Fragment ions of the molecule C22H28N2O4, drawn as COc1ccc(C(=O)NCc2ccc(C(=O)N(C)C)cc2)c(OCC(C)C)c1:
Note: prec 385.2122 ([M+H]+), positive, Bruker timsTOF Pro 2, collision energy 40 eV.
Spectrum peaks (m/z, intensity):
mz,intensity,formula
91.0546,3,C7H7+
105.0705,10,
118.0422,3,C8H6O+
131.0498,4,C9H7O+
134.0606,11,C8H8NO+
134.0970,29,C9H12N+
137.0601,2,C8H9O2+
149.0600,2,C9H9O2+
151.0396,100,C8H7O3+
162.0921,38,C10H12NO+
179.1187,32,C10H15N2O+
284.0921,3,C16H14NO4+
CCS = 206.4
